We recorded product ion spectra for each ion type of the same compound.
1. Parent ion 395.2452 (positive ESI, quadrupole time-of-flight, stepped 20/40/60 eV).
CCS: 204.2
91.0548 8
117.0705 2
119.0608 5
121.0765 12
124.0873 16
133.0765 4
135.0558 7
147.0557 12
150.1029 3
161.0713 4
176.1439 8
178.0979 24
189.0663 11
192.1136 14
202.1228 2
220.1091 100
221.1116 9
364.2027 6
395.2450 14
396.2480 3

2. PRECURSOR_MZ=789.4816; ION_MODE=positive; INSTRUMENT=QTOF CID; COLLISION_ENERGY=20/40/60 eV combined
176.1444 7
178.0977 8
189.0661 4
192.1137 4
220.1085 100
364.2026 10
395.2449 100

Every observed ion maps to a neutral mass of 394.2379 from 395.2452 as [M+H]+, 394.2372 from 789.4816 as [2M+H]+.
Question: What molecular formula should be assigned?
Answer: C23H30N4O2
Question: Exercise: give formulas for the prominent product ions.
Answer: from the [M+H]+ precursor, 220.1091 C11H14N3O2+; 192.1136 C10H14N3O+; 178.0979 C9H12N3O+; 147.0557 C8H7N2O+; 124.0873 C6H10N3+
Question: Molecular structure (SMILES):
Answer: CN1C(=O)CCC(C(=O)N2CCC(Cc3ccccc3)CC2)C1c1cnn(C)c1
